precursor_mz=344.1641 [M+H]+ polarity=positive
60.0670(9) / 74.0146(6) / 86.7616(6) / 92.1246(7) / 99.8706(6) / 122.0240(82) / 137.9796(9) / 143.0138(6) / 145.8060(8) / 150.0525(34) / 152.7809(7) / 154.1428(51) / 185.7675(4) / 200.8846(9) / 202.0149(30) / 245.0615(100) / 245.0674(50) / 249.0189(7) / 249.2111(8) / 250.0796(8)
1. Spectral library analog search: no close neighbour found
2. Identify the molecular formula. C15H25N3O4S
3. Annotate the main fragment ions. 122.0240 C6H4NO2+
4. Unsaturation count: 5
5. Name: N-({5-[4-methyl-2-(propan-2-yl)piperazine-1-carbonyl]furan-2-yl}methyl)methanesulfonamide
6. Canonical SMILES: CC(C)C1CN(C)CCN1C(=O)c1ccc(CNS(C)(=O)=O)o1
7. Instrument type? Bruker timsTOF Pro 2
8. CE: 40 eV
9. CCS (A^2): 197.3
